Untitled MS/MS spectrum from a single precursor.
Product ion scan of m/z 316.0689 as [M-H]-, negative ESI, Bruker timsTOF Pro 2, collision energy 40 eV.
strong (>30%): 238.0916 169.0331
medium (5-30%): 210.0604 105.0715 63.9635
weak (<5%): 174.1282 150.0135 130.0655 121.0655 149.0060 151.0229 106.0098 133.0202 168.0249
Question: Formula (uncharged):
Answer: C13H19NO4S2
Question: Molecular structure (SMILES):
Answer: CCc1ccccc1S(=O)(=O)NC1CS(=O)(=O)C1(C)C
